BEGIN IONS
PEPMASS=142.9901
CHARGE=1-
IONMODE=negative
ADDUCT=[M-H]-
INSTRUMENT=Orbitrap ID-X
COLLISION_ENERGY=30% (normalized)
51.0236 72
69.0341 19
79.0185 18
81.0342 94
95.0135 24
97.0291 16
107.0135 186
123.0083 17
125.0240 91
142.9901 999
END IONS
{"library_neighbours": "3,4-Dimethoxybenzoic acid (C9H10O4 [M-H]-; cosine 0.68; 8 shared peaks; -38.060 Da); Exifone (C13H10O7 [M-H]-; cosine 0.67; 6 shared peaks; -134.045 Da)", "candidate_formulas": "C5H5O3P (-1.8 ppm), C4HFN2O3 (+1.8 ppm), C6H5ClO2 (-3.0 ppm)", "formula": "C6H5ClO2", "fragments": "107.0135 C6H3O2-", "class": "Benzenoids > Phenols > Benzenediols", "groups": "phenol, benzene ring, aryl chloride", "smiles": "Oc1ccc(Cl)cc1O", "name": "4-Chlorocatechol"}
